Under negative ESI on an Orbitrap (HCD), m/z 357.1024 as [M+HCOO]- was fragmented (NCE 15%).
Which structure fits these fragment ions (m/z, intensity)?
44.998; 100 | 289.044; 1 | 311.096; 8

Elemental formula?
C16H16N4OS
Compound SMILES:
c1cc(CC(=O)NCc2cncc(-c3cnn(C)c3)c2)cs1
